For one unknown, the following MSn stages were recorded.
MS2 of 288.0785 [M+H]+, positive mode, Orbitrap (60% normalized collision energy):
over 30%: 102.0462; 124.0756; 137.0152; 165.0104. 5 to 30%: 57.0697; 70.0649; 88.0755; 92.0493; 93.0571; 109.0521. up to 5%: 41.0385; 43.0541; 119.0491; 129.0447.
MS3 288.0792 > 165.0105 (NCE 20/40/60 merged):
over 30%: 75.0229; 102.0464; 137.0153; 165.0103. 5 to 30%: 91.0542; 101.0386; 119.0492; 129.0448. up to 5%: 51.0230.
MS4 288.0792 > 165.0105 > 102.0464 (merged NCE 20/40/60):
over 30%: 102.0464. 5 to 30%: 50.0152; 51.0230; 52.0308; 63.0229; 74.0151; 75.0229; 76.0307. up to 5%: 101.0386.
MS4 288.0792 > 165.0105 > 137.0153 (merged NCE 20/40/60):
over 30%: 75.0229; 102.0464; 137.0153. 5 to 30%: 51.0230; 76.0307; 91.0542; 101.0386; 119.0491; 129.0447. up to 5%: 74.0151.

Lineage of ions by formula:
C16H15ClNO2+ -(C7H9NO)-> C9H6ClO+ -(CClO)-> C8H6+
C16H15ClNO2+ -(C7H9NO)-> C9H6ClO+ -(CO)-> C8H6Cl+
- Predicted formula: C16H14ClNO2
- Which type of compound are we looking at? Cinnamic acid amides
- Molecule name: 2-Propenamide, 3-(4-chlorophenyl)-N-(3-methoxyphenyl)-
- Resolved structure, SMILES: COc1cccc(NC(=O)C=Cc2ccc(Cl)cc2)c1
